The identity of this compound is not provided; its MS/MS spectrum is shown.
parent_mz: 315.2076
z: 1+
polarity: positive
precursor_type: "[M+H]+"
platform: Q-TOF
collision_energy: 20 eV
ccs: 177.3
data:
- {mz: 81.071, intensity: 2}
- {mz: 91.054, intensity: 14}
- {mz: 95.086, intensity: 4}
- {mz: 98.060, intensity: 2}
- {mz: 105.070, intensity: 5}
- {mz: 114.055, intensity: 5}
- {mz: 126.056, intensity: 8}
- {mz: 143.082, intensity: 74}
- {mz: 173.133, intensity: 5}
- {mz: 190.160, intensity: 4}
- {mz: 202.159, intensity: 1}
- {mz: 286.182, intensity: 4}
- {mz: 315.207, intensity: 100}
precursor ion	C19H27N2O2+
diagnostic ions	91.054 = benzyl/tropylium
formula	C19H26N2O2
groups	amide; lactam; benzene ring
smiles	O=C1CCC(C(=O)NC2CCCCC2Cc2ccccc2)CN1
